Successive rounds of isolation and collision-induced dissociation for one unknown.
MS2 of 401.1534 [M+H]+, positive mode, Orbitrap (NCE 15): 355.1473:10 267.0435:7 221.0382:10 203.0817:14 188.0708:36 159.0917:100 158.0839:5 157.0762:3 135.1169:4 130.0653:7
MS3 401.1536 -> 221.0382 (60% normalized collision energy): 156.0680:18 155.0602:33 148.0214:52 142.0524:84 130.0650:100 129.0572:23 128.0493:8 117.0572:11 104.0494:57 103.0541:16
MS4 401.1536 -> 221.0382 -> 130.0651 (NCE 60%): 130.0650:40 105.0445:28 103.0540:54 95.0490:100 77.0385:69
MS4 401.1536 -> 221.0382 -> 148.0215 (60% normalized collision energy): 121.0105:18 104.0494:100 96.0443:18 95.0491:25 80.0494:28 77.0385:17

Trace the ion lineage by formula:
C21H25N2O4S+ -(C11H16O2)-> C10H9N2O2S+ -(CHNO2S)-> C9H8N+
C21H25N2O4S+ -(C11H16O2)-> C10H9N2O2S+ -(C2H3NO2)-> C8H6NS+
Give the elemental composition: C21H24N2O4S. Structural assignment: C(c1c[nH]c2ccccc12)C(NS(=O)(=O)c1c(C)c(C)cc(C)c1C)C(=O)O.
